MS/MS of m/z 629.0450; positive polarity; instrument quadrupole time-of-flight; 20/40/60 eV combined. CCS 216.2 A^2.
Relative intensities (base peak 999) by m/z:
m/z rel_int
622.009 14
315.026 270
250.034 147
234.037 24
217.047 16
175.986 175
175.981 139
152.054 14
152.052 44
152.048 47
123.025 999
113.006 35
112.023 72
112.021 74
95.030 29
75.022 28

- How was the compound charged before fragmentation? [2M+H]+
- Best-fit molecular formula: C12H11FN2O3S2
- Interpreted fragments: 123.025 C7H4FO+
- 2D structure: NS(=O)(=O)c1ccc(CNC(=O)c2ccc(F)cc2)s1
